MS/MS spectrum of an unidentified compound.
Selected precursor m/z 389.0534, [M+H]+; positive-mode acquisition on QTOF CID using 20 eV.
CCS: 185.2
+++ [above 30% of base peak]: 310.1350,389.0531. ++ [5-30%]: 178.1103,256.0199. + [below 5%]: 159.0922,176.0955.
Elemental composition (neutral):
C15H21BrN2O3S
Which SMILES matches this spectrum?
C=CCCCS(=O)(=O)Nc1cc(N2CCOCC2)ccc1Br
Name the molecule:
N-[2-bromo-5-(morpholin-4-yl)phenyl]pent-4-ene-1-sulfonamide
